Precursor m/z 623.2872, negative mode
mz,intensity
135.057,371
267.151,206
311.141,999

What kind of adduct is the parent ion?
[2M-H]-
Which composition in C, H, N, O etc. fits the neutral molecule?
C18H20N2O3
Product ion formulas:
311.141 C18H19N2O3-, 267.151 C17H19N2O-, 135.057 C7H7N2O-
Proposed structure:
Cc1ncc(C(=O)O)cc1C(=O)NCc1ccc(C(C)C)cc1
Identified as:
6-methyl-5-({[4-(propan-2-yl)phenyl]methyl}carbamoyl)pyridine-3-carboxylic acid
Which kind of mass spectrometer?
Bruker timsTOF Pro 2
Which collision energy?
stepped 20/40/60 eV
CCS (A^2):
253.6
